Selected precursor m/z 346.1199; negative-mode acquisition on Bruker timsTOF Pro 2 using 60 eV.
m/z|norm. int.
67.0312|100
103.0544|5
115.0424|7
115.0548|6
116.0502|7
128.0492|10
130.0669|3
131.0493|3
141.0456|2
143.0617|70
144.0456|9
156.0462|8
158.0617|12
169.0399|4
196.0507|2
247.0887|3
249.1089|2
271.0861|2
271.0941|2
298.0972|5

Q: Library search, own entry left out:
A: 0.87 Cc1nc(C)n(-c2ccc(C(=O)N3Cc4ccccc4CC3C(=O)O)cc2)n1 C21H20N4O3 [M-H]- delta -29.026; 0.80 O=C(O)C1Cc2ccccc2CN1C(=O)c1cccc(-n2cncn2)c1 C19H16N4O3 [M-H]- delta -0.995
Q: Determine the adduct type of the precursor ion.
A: [M-H]-
Q: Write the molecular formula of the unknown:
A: C20H17N3O3
Q: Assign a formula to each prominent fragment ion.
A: 158.0617 C10H8NO-, 156.0462 C10H6NO-, 144.0456 C9H6NO-, 143.0617 C9H7N2-, 128.0492 C9H6N-, 116.0502 C8H6N-, 115.0424 C8H5N-, 67.0312 C3H3N2-
Q: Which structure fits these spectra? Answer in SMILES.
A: O=C(O)C1Cc2ccccc2CN1C(=O)c1cccc(-n2cccn2)c1
